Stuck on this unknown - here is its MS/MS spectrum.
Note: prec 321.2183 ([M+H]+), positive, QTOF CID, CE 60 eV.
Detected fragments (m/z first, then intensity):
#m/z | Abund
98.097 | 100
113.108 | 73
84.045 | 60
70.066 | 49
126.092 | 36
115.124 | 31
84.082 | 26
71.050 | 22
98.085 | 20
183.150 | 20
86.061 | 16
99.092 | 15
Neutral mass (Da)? 320.2100
The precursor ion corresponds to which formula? C18H29N2O3+
Identify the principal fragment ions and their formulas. 126.092 C7H12NO+, 115.124 C6H15N2+, 113.108 C6H13N2+, 98.097 C6H12N+, 84.082 C5H10N+, 84.045 C4H6NO+, 71.050 C4H7O+, 70.066 C4H8N+
Can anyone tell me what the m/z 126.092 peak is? C7H12NO+
Neutral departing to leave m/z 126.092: C11H17NO2
Formula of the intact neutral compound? C18H28N2O3
What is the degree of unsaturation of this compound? 6
Structural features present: amide; secondary amine; benzene ring; piperazine
Can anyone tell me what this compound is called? 1-(3,5-dimethylpiperazin-1-yl)-4-(2-ethoxyphenoxy)butan-1-one
Structure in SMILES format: CCOc1ccccc1OCCCC(=O)N1CC(C)NC(C)C1
